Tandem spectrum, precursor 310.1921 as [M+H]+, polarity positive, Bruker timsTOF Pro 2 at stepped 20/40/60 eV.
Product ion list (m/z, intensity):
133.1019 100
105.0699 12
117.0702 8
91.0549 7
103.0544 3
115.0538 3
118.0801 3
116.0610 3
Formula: C19H23N3O
Smiles: CCc1nn(Cc2c(C)cc(C)cc2C)c(=O)c(C#N)c1CC
